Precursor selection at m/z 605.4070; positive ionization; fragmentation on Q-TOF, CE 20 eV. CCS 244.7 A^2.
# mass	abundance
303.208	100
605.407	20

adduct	[2M+H]+
formula	C18H26N2O2
